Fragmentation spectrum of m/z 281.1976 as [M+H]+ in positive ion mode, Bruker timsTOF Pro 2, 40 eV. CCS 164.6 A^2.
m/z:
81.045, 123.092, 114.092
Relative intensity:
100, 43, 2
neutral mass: 280.1899
formula: C14H24N4O2
fragments: 123.092 C7H11N2+; 81.045 C4H5N2+
smiles: COCC1(C(N)=O)CCCN1Cc1ccn(C(C)C)n1
name: 2-(methoxymethyl)-1-{[1-(propan-2-yl)-1H-pyrazol-3-yl]methyl}pyrrolidine-2-carboxamide
